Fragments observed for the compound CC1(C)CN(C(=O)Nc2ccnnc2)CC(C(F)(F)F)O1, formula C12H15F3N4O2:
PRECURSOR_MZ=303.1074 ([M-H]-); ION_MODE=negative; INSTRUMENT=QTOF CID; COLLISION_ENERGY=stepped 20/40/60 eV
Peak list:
68.9949(3%) CF3- / 84.0246(3%) / 94.0403(50%) C4H4N3- /
112.0764(54%) C6H10NO- / 182.0798(13%) C7H11F3NO- / 303.1079(100%) C12H14F3N4O2-
